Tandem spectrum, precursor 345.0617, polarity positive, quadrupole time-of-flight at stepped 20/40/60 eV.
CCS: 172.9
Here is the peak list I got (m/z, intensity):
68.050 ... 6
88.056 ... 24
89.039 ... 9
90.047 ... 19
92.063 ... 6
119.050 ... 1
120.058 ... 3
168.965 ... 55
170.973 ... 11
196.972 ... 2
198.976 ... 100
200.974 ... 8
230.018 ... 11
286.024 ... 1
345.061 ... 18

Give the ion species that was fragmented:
[M+H]+
What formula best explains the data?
C14H18BrFN2O2
Structure, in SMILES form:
COc1ccc(Br)cc1CN(C)C(=O)C1CC(F)CN1
